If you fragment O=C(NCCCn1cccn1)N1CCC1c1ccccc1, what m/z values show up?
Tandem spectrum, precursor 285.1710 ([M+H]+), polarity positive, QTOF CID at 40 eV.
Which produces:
81.0455: 17 C4H5N2+; 91.0549: 9 C7H7+; 109.0766: 100 C6H9N2+; 115.0547: 17 C9H7+; 117.0704: 50 C9H9+; 152.0824: 37 C7H10N3O+.
CCS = 168.2
